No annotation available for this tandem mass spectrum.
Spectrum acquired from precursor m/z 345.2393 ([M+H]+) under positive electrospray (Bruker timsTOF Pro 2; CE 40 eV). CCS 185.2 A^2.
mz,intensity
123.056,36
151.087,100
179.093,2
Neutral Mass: 344.2325
Precursor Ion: C18H29N6O+
Fragments: 151.087 C8H11N2O+; 123.056 C6H7N2O+
Formula: C18H28N6O
Rdbe: 8
Groups: amide; piperidine; pyrazole
Smiles: CCn1nc(C)c(C(=O)N2CCC(c3nncn3C(C)C)CC2)c1C
